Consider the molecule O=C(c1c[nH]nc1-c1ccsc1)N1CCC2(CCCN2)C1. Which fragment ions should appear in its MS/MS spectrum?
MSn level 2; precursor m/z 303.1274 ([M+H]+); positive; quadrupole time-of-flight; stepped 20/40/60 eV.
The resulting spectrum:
Tall [>30%] at m/z 110.097, 127.124, 177.012, 303.128.
Medium [5-30%] at m/z 98.097, 122.007, 150.001.
Short [<5%] at m/z 82.066, 153.103.
